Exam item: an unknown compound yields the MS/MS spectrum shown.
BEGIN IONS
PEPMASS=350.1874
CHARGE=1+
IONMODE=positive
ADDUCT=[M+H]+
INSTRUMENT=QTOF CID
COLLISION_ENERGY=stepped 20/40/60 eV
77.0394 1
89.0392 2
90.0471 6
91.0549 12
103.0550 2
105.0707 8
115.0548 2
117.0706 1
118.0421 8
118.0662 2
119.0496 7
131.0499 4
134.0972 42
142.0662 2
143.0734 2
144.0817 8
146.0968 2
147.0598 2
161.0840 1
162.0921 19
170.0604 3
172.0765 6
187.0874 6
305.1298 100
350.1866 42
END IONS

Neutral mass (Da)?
349.1790
What's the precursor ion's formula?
C21H24N3O2+
Base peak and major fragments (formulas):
305.1298 C19H17N2O2+; 162.0921 C10H12NO+; 144.0817 C10H10N+; 134.0972 C9H12N+; 91.0549 C7H7+
Identify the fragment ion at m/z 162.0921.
C10H12NO+
What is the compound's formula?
C21H23N3O2
Moieties:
amide; aniline nitrogen; benzene ring
Proposed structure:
CN(C)C(=O)c1ccc(CNC(=O)c2cccc(N3CC=CC3)c2)cc1
Exam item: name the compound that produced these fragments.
3-(2,5-dihydro-1H-pyrrol-1-yl)-N-{[4-(dimethylcarbamoyl)phenyl]methyl}benzamide
